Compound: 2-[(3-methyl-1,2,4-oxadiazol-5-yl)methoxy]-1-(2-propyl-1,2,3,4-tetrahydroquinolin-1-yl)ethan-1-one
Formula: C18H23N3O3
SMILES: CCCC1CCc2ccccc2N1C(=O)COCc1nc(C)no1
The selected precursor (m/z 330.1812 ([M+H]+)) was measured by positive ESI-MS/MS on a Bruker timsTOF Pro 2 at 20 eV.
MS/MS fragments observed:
155.046/1.00 [C6H7N2O3+]; 127.051/0.84 [C5H7N2O2+]; 330.181/0.77 [C18H24N3O3+]; 188.144/0.15 [C13H18N+]; 176.144/0.09 [C12H18N+]; 260.104/0.05 [C13H14N3O3+]
97.040/0.05 [C4H5N2O+]; 216.139/0.03 [C14H18NO+]; 248.103/0.03 [C12H14N3O3+]; 69.045/0.02 [C3H5N2+]
Ion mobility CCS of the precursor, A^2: 178.7
